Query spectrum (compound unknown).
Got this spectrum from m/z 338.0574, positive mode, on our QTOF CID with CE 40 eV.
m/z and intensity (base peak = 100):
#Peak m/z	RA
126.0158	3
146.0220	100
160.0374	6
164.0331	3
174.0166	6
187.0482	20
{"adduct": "[M+H]+", "formula": "C15H10F3N3OS", "smiles": "CN(C(=O)c1ccc(C(F)(F)F)cn1)c1nc2ccccc2s1"}
